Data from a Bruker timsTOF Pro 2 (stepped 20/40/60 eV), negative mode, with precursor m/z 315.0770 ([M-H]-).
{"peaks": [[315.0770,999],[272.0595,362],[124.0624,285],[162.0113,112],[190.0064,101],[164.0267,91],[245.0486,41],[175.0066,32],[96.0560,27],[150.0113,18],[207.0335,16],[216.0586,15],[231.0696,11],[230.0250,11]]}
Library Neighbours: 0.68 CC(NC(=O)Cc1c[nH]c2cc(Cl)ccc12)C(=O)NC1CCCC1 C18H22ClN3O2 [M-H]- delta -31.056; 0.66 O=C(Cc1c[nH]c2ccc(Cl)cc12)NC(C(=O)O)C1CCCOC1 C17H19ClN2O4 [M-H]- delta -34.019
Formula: C14H13ClN6O
Precursor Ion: C14H12ClN6O-
Fragments: 245.0486 C13H10ClN2O-; 190.0064 C10H5ClNO-; 164.0267 C9H7ClN-; 162.0113 C9H5ClN-; 124.0624 C4H6N5-
Smiles: O=C(Cc1c[nH]c2cc(Cl)ccc12)NC1(c2nnn[nH]2)CC1
